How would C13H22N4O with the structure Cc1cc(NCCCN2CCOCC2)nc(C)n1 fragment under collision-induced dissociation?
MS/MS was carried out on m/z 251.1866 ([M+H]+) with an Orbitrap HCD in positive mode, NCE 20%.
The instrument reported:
251.1870 999 C13H23N4O+
128.1071 192 C7H14NO+
164.1185 135 C9H14N3+
109.0761 29 C6H9N2+
